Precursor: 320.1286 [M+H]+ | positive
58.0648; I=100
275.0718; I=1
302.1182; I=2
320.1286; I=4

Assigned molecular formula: C15H20F3NOS. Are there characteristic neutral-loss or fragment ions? 58.0648 = dimethyliminium. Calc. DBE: 5. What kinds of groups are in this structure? alcohol; tertiary amine; thioether; benzene ring; trifluoromethyl. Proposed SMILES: c1cc(C2(O)CCSCC2CN(C)C)ccc1C(F)(F)F. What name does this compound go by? 3-((Dimethylamino)methyl)-4-(4-(trifluoromethyl)phenyl)tetrahydro-2H-thiopyran-4-ol. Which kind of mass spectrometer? Orbitrap ID-X. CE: NCE 30.
